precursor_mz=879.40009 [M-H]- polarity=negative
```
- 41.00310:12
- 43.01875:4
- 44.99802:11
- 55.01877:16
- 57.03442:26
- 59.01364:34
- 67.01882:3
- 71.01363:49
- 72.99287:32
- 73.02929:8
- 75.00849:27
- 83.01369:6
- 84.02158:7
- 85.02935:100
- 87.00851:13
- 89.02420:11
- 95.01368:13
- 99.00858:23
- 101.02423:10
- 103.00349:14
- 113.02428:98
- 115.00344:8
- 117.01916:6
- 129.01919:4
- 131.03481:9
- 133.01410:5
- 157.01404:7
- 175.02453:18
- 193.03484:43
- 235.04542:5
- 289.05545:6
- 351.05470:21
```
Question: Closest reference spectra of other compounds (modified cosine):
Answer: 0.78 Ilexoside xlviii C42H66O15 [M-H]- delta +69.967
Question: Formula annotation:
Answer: C44H64O18
Question: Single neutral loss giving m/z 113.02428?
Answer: C39H58O15
Question: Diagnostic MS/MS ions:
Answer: 175.02453 = glucuronate minus water; 113.02428 = hexuronic-acid or hexose ring fragment; 59.01364 = acetate or sugar cross-ring ion
Question: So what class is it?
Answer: Terpene glycosides
Question: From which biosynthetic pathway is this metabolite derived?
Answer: Terpenoids / Triterpenoids / Oleanane triterpenoids
Question: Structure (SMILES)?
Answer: CC(=O)OC1CC(C)(C(=O)O)CC2C3=CC(=O)C4C5(C)CCC(OC6OC(C(=O)O)C(O)C(O)C6OC6OC(C(=O)O)C(O)C(O)C6O)C(C)(C)C5CCC4(C)C3(C)CCC12C
Question: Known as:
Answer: 22-Acetoxyglycyrrhizin
Question: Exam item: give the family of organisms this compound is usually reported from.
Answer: Fabaceae
Question: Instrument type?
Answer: Orbitrap ID-X, MSn scans merged into one pseudo-MS2
Question: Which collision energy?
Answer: NCE 20/40/45/60 merged
